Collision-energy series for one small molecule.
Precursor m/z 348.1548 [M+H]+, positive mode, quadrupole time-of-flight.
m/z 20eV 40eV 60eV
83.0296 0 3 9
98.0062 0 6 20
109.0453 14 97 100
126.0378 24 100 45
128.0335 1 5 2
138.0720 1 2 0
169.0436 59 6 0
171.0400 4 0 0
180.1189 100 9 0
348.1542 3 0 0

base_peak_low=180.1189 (C11H15FN+); base_peak_high=109.0453 (C7H6F+)
- Molecular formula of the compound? C18H22FN3OS
- What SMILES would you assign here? CCC(NC(=O)N(Cc1ccccc1F)C1CCC1)c1nccs1
